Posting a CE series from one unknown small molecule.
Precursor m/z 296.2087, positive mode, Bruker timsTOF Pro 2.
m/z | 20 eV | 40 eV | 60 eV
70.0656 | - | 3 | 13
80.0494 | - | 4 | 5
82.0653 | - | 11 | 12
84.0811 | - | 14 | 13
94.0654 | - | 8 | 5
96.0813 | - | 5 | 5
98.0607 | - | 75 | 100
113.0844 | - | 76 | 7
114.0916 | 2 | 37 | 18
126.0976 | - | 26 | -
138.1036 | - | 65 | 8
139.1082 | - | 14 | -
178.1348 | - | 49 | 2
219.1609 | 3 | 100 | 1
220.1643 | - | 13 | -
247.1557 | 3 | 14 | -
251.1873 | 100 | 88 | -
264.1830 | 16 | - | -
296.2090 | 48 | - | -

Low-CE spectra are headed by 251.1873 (C13H23N4O+); high-CE spectra are headed by 98.0607 (C5H8NO+).
How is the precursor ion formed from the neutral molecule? [M+H]+. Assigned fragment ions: 264.1830 C13H22N5O+, 251.1873 C13H23N4O+, 247.1557 C13H19N4O+, 219.1609 C12H19N4+, 178.1348 C10H16N3+, 138.1036 C7H12N3+, 98.0607 C5H8NO+, 84.0811 C5H10N+. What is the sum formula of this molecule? C14H25N5O2. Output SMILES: COCC1(C(N)=O)CCCN1Cc1n[nH]c(C(C)(C)C)n1.
